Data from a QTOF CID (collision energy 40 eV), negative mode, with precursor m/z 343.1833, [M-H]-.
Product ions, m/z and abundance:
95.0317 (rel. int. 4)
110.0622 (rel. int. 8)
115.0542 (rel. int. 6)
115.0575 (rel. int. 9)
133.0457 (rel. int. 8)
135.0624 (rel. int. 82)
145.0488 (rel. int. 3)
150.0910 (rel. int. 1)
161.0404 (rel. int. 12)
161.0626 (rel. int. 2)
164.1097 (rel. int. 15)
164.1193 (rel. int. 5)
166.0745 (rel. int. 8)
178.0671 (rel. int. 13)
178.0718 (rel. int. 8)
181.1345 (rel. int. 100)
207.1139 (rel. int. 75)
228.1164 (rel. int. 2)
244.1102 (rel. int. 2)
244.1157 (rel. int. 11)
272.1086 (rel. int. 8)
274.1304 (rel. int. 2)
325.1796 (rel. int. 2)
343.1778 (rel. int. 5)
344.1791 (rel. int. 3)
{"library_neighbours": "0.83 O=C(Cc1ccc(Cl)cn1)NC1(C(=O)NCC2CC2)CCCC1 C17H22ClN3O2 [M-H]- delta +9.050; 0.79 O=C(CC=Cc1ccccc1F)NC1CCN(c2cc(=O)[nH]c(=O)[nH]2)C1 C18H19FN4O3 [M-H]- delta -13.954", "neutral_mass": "344.1900", "candidate_formulas": "C20H25FN2O2 (+1.7 ppm), C18H30FO3P (-3.1 ppm), C10H26F2N8OS (-3.7 ppm), C14H27F3N2O4 (-5.0 ppm); 40 CHNOPSFCl formulas within 10 ppm", "formula": "C20H25FN2O2", "smiles": "O=C(NC1(C(=O)NCC2CC2)CCCC1)C1CC1c1cccc(F)c1"}
